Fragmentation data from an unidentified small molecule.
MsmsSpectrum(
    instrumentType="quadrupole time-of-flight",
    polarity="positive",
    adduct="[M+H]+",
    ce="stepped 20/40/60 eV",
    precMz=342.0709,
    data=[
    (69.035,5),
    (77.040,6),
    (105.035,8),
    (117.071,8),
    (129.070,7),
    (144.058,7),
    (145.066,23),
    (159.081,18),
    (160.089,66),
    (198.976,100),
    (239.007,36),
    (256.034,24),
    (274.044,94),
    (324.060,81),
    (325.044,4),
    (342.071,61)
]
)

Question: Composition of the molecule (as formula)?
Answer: C15H20BrNO3
Question: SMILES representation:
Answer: COc1ccc(CC(CO)CNC(=O)C2CC2)cc1Br
